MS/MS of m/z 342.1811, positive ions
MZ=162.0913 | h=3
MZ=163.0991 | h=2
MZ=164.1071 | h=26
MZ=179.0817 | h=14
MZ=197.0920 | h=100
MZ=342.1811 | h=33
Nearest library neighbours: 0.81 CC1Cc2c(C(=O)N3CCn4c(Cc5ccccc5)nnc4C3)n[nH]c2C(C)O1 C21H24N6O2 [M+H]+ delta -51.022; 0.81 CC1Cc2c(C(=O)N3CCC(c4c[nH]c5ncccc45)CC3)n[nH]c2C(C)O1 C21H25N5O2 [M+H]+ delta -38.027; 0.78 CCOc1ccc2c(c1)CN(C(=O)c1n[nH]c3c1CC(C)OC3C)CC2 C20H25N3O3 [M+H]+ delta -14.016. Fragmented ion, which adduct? [M+H]+. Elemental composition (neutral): C19H23N3O3. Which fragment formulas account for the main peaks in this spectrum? 179.0817 C9H11N2O2+, 164.1071 C10H14NO+, 162.0913 C10H12NO+. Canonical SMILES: COc1ccc2c(c1)CCCN2C(=O)c1n[nH]c2c1CC(C)OC2C. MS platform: Orbitrap ID-X. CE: NCE 20%.
